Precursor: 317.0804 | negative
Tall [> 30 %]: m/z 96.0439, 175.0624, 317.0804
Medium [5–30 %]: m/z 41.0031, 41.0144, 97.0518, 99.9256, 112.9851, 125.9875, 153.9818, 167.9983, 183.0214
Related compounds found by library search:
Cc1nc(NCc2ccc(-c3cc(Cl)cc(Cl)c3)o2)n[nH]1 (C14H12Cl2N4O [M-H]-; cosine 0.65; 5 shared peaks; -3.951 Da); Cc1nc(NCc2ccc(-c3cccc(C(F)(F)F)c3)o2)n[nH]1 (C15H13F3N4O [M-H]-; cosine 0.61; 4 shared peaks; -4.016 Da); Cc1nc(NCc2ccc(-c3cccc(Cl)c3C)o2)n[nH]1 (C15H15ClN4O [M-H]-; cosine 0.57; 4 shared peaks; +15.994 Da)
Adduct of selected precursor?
[M-H]-
Composition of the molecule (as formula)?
C15H15ClN4O2
Fragmentation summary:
175.0624 C8H7N4O-; 97.0518 C3H5N4-; 96.0439 C3H4N4-
Q: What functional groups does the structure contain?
methoxy; benzene ring; furan; aryl chloride
Structure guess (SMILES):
COc1ccc(-c2ccc(CNc3n[nH]c(C)n3)o2)cc1Cl
Which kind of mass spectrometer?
Orbitrap ID-X, MSn scans merged into one pseudo-MS2
Energy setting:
stepped or merged NCE 20/30/40/60
